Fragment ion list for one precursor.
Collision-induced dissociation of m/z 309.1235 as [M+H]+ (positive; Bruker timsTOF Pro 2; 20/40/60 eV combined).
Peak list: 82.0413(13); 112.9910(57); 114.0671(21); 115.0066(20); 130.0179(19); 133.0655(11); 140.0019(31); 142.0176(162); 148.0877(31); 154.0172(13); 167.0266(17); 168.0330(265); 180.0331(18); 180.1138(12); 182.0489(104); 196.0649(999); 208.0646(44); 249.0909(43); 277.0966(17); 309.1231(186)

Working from [M+H]+: M = 309.1235 - 1.0073 = 308.1162 Da.
Accurate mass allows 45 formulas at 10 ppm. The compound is C13H17ClN6O (+3.2 ppm, 8 rings plus double bonds).
How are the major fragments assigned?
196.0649 C9H11ClN3+, loss of C4H7N3O
182.0489 C8H9ClN3+, loss of C5H9N3O
168.0330 C7H7ClN3+, loss of C6H11N3O
148.0877 C8H10N3+, loss of C5H8ClN3O
142.0176 C5H5ClN3+, loss of C8H13N3O
140.0019 C5H3ClN3+, loss of C8H15N3O
112.9910 C4H2ClN2+, loss of C9H16N4O
So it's Clc1cnc(N2CCCCC2c2nc(COC)n[nH]2)nc1, which fits C13H17ClN6O.
